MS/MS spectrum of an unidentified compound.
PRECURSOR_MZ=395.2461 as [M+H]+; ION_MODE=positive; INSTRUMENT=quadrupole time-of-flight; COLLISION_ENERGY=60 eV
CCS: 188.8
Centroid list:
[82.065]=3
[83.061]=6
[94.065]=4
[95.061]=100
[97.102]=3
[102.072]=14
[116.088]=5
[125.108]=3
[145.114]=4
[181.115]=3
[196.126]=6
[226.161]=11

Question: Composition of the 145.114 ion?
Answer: C7H14FN2+
Question: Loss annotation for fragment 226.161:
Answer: C7H11N3O2
Question: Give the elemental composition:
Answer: C20H31FN4O3
Question: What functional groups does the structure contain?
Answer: carboxylic acid, amide, tertiary amine, pyrrolidine, imidazole
Question: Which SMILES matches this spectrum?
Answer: CN(CC1CC(F)CN1Cc1nccn1C)C(=O)C1(C(=O)O)CCCCCC1
